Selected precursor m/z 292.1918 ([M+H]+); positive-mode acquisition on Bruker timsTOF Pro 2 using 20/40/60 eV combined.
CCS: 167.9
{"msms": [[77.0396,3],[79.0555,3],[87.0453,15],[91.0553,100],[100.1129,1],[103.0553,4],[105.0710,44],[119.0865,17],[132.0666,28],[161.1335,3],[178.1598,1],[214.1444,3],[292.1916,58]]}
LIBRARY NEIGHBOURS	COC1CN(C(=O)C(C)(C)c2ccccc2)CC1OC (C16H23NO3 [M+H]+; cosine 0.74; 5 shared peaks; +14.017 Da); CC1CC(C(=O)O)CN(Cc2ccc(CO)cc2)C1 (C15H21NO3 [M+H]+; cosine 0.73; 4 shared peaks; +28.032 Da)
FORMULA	C17H25NO3
FRAGMENTS	132.0666 C5H10NO3+, 119.0865 C9H11+, 87.0453 C4H7O2+, 79.0555 C6H7+, 77.0396 C6H5+
GROUPS	amide; benzene ring
SMILES	c1(C(CC)(CC)CNC(=O)C2COCCO2)ccccc1
